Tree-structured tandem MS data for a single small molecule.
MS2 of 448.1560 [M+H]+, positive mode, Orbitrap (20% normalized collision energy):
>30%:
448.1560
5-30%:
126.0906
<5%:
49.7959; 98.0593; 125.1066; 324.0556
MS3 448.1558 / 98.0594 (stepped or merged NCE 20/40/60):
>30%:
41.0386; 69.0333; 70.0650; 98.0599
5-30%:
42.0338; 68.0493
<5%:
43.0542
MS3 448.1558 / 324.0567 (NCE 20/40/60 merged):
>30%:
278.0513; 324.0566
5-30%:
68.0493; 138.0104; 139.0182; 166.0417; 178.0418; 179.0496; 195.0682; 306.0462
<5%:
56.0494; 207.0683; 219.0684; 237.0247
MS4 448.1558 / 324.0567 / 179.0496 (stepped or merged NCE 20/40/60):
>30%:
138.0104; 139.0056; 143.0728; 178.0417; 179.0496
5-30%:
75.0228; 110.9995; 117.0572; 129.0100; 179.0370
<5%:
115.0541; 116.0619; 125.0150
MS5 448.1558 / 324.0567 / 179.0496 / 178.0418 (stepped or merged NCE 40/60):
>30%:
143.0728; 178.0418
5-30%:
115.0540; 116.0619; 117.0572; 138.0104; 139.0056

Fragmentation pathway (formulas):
C21H27ClN5O2S+, minus C16H19ClN4OS gives C5H8NO+
Composition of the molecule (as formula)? C21H26ClN5O2S
Structure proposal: O=C(NCCCN1CCCC1=O)c1csc(N2CCN(c3ccc(Cl)cc3)CC2)n1
